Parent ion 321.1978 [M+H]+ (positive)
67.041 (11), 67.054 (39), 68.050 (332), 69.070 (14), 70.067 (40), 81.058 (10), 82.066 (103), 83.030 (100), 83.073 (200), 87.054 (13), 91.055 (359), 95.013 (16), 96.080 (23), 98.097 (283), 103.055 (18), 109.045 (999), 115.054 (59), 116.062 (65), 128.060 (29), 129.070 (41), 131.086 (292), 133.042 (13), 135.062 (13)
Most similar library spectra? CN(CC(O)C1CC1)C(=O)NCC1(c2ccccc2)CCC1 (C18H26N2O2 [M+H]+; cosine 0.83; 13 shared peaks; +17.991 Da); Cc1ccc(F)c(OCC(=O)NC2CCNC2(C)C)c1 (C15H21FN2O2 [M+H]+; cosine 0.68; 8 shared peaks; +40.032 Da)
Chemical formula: C18H25FN2O2
Key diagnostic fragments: 109.045 = fluorobenzyl
Calculate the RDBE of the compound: 7
Structure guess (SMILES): CN(CC(O)C1CC1)C(=O)NCC1(c2ccc(F)cc2)CCC1
MS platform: Bruker timsTOF Pro 2
Energy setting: 60 eV
CCS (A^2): 173.9
